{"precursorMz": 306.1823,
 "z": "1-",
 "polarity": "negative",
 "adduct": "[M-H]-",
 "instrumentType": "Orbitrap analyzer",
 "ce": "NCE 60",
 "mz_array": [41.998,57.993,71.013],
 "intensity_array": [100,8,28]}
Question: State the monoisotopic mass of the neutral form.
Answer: 307.1896
Question: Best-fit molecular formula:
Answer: C16H25N3O3
Question: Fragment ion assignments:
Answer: 71.013 C3H3O2-; 57.993 CNO2-; 41.998 CNO-
Question: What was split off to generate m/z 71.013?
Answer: C13H21N3O
Question: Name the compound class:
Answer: Benzoic acids and derivatives
Question: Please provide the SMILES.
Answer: CN(C)c1ccc(C(=O)NCCCCCCC(=O)NO)cc1
